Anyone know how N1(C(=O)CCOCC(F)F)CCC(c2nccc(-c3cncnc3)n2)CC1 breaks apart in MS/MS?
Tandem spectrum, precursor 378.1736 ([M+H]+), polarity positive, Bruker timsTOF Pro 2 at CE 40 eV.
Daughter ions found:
"95.031","15" "225.114","71" "240.125","24" "242.140","100" "268.119","10" "296.150","12"
Ion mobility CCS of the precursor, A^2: 192.9
